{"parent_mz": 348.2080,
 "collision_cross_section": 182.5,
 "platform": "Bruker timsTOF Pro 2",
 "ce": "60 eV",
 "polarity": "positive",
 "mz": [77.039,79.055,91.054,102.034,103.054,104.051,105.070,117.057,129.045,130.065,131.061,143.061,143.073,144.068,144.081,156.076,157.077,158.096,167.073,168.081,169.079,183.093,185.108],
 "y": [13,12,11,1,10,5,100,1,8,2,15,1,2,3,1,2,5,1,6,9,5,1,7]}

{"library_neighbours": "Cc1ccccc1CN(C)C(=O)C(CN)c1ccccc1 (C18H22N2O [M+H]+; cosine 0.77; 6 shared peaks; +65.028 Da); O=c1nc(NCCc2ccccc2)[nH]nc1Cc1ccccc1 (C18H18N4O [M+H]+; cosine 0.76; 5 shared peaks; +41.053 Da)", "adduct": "[M+H]+", "formula": "C22H25N3O", "fragments": "168.081 C12H10N+, 131.061 C8H7N2+, 129.045 C8H5N2+, 105.070 C8H9+, 103.054 C8H7+, 91.054 C7H7+, 79.055 C6H7+, 77.039 C6H5+", "smiles": "CC(CC(=O)NC1CCN(c2ccccc2C#N)CC1)c1ccccc1"}
